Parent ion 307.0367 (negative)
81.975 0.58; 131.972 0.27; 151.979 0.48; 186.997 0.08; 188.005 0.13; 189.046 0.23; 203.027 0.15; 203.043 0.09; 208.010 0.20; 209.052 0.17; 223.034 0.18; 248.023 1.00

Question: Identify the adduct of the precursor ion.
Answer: [M-H]-
Question: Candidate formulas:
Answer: C11H11F3N2O3S (-0.9 ppm), C14H10F2N2O2S (+2.8 ppm), C6H18Cl2N6S2 (+9.2 ppm); 84 CHNOPSFCl formulas within 10 ppm
Question: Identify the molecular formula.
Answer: C11H11F3N2O3S
Question: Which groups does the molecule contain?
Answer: carboxylic acid; amide; thiazole; trifluoromethyl
Question: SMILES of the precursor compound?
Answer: CN(Cc1nc(C(F)(F)F)cs1)C(=O)C1(C(=O)O)CC1
Question: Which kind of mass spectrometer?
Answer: Bruker timsTOF Pro 2
Question: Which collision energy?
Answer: 40 eV
Question: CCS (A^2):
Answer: 175.8
